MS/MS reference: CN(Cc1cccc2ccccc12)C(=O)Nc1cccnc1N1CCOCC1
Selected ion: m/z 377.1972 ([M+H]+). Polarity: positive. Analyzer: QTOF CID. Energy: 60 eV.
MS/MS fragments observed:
[91.0293, 3] [93.0450, 3] [107.0611, 3] [115.0545, 19] [119.0247, 4] [120.0561, 33] [134.0719, 13] [135.0553, 3]
[136.0512, 10] [141.0703, 100] [160.0507, 3] [162.0667, 29] [206.0928, 5]
